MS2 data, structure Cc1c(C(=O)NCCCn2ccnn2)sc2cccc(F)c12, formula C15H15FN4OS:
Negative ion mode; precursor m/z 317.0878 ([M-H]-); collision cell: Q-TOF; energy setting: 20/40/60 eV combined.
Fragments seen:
strong (>30%): 165.018 [C9H6FS-]
medium (5-30%): 145.012 [C9H5S-] 164.010 [C9H5FS-] 317.088 [C15H14FN4OS-]
weak (<5%): 123.057 151.062 [C6H7N4O-]
